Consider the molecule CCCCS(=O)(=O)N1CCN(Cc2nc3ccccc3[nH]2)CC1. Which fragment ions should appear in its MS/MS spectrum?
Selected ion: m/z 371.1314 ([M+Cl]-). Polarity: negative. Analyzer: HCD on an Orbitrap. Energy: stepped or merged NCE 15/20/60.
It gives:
+++, >30%	215.1293 335.1537
++, 5-30%	130.0530 172.0875 205.1003
